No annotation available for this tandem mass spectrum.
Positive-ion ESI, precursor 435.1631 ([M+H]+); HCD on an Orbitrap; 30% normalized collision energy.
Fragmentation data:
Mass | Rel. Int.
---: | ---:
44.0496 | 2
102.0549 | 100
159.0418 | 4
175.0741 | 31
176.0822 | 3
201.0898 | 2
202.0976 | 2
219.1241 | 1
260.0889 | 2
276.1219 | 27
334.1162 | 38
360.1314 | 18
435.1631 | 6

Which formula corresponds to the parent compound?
C21H21F3N4O3
Structural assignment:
C(F)(F)(F)c1cccc(CNc2ccc3nc(C)c(=O)n(CCNC(=O)CO)c3c2)c1
